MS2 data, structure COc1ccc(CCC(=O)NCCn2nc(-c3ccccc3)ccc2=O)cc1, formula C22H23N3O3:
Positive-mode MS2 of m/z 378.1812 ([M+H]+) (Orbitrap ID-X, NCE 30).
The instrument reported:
(121.0646,14) C8H9O+
(199.0864,100) C12H11N2O+
(206.1176,33) C12H16NO2+
(216.1132,25) C12H14N3O+
